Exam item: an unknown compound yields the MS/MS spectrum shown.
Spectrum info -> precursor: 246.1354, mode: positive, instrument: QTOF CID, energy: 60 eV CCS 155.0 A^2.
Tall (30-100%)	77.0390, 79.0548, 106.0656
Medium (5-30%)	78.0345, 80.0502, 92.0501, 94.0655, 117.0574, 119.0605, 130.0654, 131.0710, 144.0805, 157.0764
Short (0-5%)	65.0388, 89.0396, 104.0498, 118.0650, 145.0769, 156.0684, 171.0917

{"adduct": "[M+H]+", "neutral_mass": "245.1277", "precursor_ion": "C12H16N5O+", "fragments": "106.0656 C7H8N+; 92.0501 C6H6N+; 77.0390 C6H5+", "formula": "C12H15N5O", "rdbe": "8", "groups": "amide, aniline nitrogen, pyridine, pyrazole", "smiles": "C(Nc1[nH]nc(C)c1C(N)=O)c1ccc(C)cn1"}
